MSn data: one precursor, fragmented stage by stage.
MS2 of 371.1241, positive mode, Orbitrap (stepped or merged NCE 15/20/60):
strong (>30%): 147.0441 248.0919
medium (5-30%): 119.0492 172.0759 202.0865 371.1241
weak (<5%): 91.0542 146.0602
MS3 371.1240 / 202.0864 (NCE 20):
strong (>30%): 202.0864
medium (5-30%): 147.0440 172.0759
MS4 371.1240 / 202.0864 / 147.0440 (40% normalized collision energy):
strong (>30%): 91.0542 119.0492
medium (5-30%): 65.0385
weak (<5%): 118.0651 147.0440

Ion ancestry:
C19H19N2O6+, minus C7H7NO4 gives C12H12NO2+, minus C3H5N gives C9H7O2+
Adduct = [M]+
Formula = C19H19N2O6+
Class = Amino acids, peptides, and analogues
Smiles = O=C(C=Cc1ccc(O)cc1)NC(CC[n+]1cccc(C(=O)O)c1)C(=O)O
